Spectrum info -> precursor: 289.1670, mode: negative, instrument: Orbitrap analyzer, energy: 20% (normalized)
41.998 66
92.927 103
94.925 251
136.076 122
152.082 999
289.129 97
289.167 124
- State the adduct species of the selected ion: [M-H]-
- Possible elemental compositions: C15H22N4O2 (0.0 ppm), C15H30OS2 (+1.6 ppm), C8H22N10S (-2.4 ppm); 7 CHNOPSFCl formulas within 5 ppm
- Formula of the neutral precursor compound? C15H22N4O2
- Translate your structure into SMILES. Cc1noc(C)c1C(C)(C)NC(=O)c1cnn(C(C)C)c1
